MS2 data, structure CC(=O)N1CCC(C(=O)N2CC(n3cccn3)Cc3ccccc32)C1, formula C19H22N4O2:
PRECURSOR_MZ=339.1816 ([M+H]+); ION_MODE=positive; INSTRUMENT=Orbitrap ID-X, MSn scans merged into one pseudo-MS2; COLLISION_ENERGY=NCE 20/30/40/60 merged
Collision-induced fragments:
55.0543|152 <C4H7+>; 70.0652|322 <C4H8N+>; 98.0601|932 <C5H8NO+>; 117.0572|322 <C8H7N+>; 132.0807|1000 <C9H10N+>; 200.1183|457 <C12H14N3+>; 271.1443|192 <C16H19N2O2+>; 339.1814|395 <C19H23N4O2+>
